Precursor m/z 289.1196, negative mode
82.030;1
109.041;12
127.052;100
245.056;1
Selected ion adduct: [M-H]-. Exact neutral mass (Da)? 290.1267. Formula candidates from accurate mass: C7H20ClFN6O3 (-0.2 ppm), C15H18N2O4 (+0.8 ppm), C10H21F3N2O2S (-2.4 ppm), C10H19ClN6O2 (+3.7 ppm); 15 CHNOPSFCl formulas within 5 ppm. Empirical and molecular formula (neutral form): C15H18N2O4. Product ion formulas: 127.052 C5H7N2O2-; 109.041 C5H5N2O-. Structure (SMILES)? COc1cccc(CCC(=O)NC2CCC(=O)NC2=O)c1. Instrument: Orbitrap ID-X. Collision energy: 30% (normalized).
